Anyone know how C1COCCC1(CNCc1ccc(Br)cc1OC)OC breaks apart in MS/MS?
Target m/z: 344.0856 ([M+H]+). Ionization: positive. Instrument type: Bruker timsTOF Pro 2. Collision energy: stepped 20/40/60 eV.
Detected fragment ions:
<peaks>
89.0386 (19) (C7H5+)
90.0466 (45) (C7H6+)
168.9652 (63) (C7H6Br+)
198.9758 (100) (C8H8BrO+)
344.0860 (14) (C15H23BrNO3+)
</peaks>
